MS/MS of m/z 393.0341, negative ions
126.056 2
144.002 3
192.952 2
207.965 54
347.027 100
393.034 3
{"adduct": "[M+HCOO]-", "candidate_formulas": "C13H14ClFN2O4S (+3.5 ppm), C10H9F5N2O6 (-6.3 ppm), C12H11F3N4OS2 (+9.4 ppm); 138 CHNOPSFCl formulas within 10 ppm", "formula": "C13H14ClFN2O4S", "groups": "lactam, alcohol, sulfonamide, benzene ring, aryl fluoride, aryl chloride", "smiles": "O=C1NCC(O)CC12CN(S(=O)(=O)c1ccc(F)c(Cl)c1)C2", "instrument": "Bruker timsTOF Pro 2", "collision_energy": "stepped 20/40/60 eV", "ccs": "178.1"}
